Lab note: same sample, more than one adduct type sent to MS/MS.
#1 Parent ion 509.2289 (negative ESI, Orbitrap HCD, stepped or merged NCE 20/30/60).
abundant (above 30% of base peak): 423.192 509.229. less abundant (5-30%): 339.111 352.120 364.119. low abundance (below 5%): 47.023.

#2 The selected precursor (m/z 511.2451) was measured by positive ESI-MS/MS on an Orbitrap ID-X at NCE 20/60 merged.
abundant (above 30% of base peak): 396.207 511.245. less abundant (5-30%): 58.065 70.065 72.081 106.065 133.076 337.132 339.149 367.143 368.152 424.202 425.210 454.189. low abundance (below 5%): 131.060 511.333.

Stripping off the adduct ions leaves 510.2362 from 509.2289 as [M-H]-; 510.2378 from 511.2451 as [M+H]+.
FORMULA: C29H30N6O3
FRAGMENTS: from the [M+H]+ precursor, 454.189 C26H24N5O3+; 72.081 C4H10N+; 70.065 C4H8N+; 58.065 C3H8N+
SMILES: CN1CCN(c2ccc3nc(-c4ccc5nc(-c6cccc(OCCCC(=O)O)c6)[nH]c5c4)[nH]c3c2)CC1
